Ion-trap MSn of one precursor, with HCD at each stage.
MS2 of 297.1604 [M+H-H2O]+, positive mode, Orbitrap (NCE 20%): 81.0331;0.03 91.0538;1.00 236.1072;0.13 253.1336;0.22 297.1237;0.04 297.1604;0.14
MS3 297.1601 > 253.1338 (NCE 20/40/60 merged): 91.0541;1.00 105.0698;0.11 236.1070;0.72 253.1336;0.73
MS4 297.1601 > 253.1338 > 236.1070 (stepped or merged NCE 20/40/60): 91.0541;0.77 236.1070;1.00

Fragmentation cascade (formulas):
C18H21N2O2+ -(C2H4O)-> C16H17N2O+ -(H3N)-> C16H14NO+
Q: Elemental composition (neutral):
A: C18H22N2O3
Q: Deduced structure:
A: N#CCCN(Cc1ccccc1)C(=O)C1CCCCC1C(=O)O
